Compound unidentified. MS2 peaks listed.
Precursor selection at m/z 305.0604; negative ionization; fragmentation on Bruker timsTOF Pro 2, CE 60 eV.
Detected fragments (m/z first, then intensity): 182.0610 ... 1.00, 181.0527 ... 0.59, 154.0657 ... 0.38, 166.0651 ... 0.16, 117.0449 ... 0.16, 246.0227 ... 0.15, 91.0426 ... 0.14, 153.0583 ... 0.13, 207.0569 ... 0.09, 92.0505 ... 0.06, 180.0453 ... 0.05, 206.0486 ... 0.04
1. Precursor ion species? [M-H]-
2. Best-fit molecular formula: C14H14N2O4S
3. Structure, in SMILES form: c1cccc(C(N)=O)c1NS(=O)(=O)c1ccccc1OC
